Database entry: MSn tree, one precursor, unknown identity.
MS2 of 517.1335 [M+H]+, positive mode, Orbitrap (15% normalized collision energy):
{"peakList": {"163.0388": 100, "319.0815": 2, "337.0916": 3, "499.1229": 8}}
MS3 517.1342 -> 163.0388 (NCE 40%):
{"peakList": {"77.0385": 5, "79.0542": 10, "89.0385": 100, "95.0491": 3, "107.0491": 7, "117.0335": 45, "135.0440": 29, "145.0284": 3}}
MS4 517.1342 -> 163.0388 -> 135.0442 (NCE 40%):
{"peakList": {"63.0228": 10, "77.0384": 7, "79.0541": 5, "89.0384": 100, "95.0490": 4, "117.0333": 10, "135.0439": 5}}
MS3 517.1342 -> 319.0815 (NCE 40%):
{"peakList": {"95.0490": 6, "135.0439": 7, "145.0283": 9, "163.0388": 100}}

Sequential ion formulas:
C25H25O12+ -(C16H18O9)-> C9H7O3+ -(CO)-> C8H7O2+
C25H25O12+ -(C9H10O5)-> C16H15O7+
1. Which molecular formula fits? C25H24O12
2. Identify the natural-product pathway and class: Shikimates and Phenylpropanoids / Phenylpropanoids (C6-C3)
3. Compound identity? 1,4-Dicaffeoylquinic acid
4. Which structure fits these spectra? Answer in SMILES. O=C(C=Cc1ccc(O)c(O)c1)OC1C(O)CC(OC(=O)C=Cc2ccc(O)c(O)c2)(C(=O)O)CC1O
